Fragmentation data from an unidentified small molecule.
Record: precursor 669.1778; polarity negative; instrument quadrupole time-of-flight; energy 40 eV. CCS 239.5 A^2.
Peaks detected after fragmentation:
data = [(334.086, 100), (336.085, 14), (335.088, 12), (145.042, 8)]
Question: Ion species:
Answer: [2M-H]-
Question: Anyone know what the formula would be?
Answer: C15H17N3O4S
Question: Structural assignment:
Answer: O=C(Cn1c(=O)[nH]c2ccccc21)N1CC2CCS(=O)(=O)C2C1
